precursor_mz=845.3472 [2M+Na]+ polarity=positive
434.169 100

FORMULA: C22H25N3O5
PRECURSOR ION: C44H50N6NaO10+
FRAGMENTS: 434.169 C22H25N3NaO5+
INSTRUMENT: Bruker timsTOF Pro 2
COLLISION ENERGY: 40 eV
CCS: 278.9
